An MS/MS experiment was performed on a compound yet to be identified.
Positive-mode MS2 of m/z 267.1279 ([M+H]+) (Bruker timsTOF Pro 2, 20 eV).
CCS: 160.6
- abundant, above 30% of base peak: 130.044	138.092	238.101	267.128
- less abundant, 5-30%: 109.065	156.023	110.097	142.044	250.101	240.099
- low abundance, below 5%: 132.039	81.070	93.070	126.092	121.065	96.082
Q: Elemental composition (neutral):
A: C12H18N4OS
Q: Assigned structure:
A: CCc1nnc(NC(=O)C2CC23CCNCC3)s1
